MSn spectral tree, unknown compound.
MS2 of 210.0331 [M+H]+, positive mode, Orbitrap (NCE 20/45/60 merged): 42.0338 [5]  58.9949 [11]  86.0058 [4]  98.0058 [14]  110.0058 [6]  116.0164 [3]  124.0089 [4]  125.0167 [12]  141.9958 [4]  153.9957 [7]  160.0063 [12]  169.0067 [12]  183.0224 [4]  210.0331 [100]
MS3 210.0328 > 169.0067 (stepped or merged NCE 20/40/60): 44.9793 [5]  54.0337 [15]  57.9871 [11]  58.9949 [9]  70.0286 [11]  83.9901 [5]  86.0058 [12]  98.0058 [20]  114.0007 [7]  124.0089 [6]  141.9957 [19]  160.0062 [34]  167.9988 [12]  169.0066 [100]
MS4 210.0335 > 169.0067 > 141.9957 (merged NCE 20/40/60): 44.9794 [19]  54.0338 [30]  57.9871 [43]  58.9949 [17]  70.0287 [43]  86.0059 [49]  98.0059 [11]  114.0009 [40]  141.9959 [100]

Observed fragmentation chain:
C8H8N3O2S+ -(C2H3N)-> C6H5N2O2S+ -(CHN)-> C5H4NO2S+
formula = C8H7N3O2S
smiles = Cn1cc(-c2ncc(C(=O)O)s2)cn1
